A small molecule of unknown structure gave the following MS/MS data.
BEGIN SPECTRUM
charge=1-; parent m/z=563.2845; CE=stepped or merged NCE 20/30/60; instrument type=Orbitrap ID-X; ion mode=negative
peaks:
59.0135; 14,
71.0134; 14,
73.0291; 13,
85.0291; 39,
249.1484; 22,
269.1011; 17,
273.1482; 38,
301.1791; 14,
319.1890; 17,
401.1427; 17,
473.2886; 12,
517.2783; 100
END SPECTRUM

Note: [M+HCOO]- assumed; M = 563.2845 - 44.9982 = 518.2863 Da.
Searched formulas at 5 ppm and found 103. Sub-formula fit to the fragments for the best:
C28H45F3OS2 -0.2 ppm, 100%
C26H34N10O2 -0.6 ppm, 100%
C29H42O8 -3.2 ppm, 100%
Equal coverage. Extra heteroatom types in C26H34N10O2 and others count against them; C29H42O8 stands (-3.2 ppm, RDBE 9).
My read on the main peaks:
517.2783 C29H41O8-, loss of formic acid from the adduct (CH2O2)
319.1890 C19H27O4-, loss of C11H16O6
301.1791 C19H25O3-, loss of C11H18O7
273.1482 C17H21O3-, loss of C13H22O7
249.1484 C15H21O3-, loss of C15H22O7
85.0291 C4H5O2-, loss of C26H38O8
73.0291 C3H5O2-, loss of C27H38O8
71.0134 C3H3O2-, loss of C27H40O8
59.0135 C2H3O2-, loss of C28H40O8; acetate or sugar cross-ring ion
Structural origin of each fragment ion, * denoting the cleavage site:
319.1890 *C1CCC2(O)C3=CC(=O)C4CC(O)C(O)CC4(C)C3CCC12C
85.0291 *CC(=O)C(*)(C)O
59.0135 *C(O)C(*)O
Identify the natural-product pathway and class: Terpenoids / Steroids
The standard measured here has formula C29H42O8 and structure OC1CC2(C)C(CC1O)C(=O)C=C1C2CCC2(C)C(C(C)(O)C(=O)CC3C(C)OC(=O)C3C)CCC12O.
